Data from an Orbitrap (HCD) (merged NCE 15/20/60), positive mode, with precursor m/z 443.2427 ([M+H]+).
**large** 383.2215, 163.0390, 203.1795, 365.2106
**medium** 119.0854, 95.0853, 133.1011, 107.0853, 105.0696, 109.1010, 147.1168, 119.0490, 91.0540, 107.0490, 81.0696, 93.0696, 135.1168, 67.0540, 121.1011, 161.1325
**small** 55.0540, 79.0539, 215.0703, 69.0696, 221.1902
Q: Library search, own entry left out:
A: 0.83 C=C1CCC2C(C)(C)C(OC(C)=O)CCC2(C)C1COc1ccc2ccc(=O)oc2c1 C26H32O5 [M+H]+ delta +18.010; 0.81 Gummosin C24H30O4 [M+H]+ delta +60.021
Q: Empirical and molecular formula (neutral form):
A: C26H34O6
Q: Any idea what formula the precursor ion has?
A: C26H35O6+
Q: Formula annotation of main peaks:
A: 383.2215 C24H31O4+, 365.2106 C24H29O3+, 203.1795 C15H23+, 163.0390 C9H7O3+, 119.0854 C9H11+
Q: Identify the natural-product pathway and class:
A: Shikimates and Phenylpropanoids; Coumarins; Simple coumarins
Q: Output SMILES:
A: CC(=O)OC1CCC2(C)C(COc3ccc4ccc(=O)oc4c3)C(C)(O)CCC2C1(C)C
Q: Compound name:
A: 3-O-Acetylepisamarcandin
